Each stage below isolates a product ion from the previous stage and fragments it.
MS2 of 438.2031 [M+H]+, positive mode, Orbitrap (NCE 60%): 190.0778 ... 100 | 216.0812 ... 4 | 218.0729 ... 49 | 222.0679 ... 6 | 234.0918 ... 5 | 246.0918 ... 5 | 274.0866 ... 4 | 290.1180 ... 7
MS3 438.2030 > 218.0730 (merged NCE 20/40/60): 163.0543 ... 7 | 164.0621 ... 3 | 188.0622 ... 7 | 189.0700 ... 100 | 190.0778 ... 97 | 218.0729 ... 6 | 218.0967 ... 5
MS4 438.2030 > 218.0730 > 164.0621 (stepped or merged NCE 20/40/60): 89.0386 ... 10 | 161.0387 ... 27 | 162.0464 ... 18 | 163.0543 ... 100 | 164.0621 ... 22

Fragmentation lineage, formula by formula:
C24H28N3O5+ -(C8H18N3O4)-> C16H10O+ -(C3H2O)-> C13H8+
Formula: C24H27N3O5
Class: Benzoic acids and derivatives
Smiles: CC(O)C(NC(=O)c1ccc(C#Cc2ccc(CN3CCOCC3)cc2)cc1)C(=O)NO
